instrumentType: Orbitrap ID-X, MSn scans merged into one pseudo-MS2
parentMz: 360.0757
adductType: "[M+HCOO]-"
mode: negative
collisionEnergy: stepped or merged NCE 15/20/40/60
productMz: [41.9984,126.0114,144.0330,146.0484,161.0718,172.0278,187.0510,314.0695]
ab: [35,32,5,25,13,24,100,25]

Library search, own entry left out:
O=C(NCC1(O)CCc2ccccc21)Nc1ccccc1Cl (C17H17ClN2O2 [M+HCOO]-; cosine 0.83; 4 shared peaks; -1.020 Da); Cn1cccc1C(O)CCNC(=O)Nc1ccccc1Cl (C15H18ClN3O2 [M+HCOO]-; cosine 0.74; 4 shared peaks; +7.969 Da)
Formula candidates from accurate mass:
C16H14ClN3O2 (+0.1 ppm), C12H15FN3O4P (-2.9 ppm), C10H14F4N3O2P (+4.8 ppm); 25 CHNOPSFCl formulas within 5 ppm
Write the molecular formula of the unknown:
C16H14ClN3O2
Elemental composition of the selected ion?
C17H15ClN3O4-
What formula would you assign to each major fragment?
314.0695 C16H13ClN3O2-; 187.0510 C10H7N2O2-; 161.0718 C9H9N2O-; 126.0114 C6H5ClN-; 41.9984 CNO-
Structure, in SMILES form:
CN1C(=O)Cc2cc(NC(=O)Nc3cccc(Cl)c3)ccc21
